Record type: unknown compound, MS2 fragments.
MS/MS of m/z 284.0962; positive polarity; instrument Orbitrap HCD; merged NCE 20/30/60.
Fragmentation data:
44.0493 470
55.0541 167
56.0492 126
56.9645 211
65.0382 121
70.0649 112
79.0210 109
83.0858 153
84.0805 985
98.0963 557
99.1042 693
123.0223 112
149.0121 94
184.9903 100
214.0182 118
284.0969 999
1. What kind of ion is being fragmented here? [M+H]+
2. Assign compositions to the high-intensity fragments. 99.1042 C6H13N+; 83.0858 C6H11+; 56.0492 C3H6N+; 55.0541 C4H7+; 44.0493 C2H6N+
3. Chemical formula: C13H17NO4S
4. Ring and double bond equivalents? 6
5. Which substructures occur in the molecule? carboxylic acid, sulfonamide, benzene ring, piperidine
6. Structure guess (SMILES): CC1CCCN(S(=O)(=O)c2ccc(C(=O)O)cc2)C1
